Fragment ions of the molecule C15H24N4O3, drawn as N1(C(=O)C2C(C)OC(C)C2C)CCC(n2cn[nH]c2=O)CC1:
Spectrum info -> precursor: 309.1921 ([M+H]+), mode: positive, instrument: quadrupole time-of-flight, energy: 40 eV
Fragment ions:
79.055:3 84.082:25 86.036:5 95.086:12 97.065:100 123.081:3 124.051:4 152.083:7 169.109:50 195.088:14
